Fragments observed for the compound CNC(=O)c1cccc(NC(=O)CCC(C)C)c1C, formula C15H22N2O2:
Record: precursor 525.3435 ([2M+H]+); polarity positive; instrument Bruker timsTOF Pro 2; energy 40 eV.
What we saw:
232.135 100 C14H18NO2+
206.153 8 C13H20NO+
233.145 6
165.103 3 C9H13N2O+
CCS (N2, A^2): 232.0
